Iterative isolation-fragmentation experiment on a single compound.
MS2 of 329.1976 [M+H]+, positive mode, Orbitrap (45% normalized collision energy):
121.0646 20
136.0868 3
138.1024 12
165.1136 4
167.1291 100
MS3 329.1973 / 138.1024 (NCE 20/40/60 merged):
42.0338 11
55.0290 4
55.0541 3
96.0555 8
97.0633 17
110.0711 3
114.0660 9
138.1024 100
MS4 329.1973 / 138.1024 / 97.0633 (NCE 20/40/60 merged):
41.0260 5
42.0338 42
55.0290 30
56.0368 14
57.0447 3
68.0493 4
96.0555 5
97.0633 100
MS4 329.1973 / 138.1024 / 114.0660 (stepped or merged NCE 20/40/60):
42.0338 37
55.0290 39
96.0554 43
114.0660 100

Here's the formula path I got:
C18H25N4O2+, minus C11H13NO2 gives C7H12N3+, minus C3H5 gives C4H7N3+
Neutral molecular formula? C18H24N4O2. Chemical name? 3-(4-METHOXYPHENYL)-1-[3-(5-METHYL-4H-1,2,4-TRIAZOL-3-YL)PIPERIDIN-1-YL]PROPAN-1-ONE. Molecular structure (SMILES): COc1ccc(CCC(=O)N2CCCC(c3n[nH]c(C)n3)C2)cc1.
